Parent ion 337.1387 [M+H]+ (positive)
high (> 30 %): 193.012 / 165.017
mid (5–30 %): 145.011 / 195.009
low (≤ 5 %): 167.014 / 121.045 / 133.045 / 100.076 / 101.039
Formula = C17H21FN2O2S
Fragments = 193.012 C10H6FOS+, 165.017 C9H6FS+, 145.011 C9H5S+
Groups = amide; tertiary amine; benzene ring; morpholine; thiophene; aryl fluoride
Smiles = Cc1c(C(=O)NCCCN2CCOCC2)sc2cccc(F)c12
Instrument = Bruker timsTOF Pro 2
Collision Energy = 60 eV
Ccs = 177.7
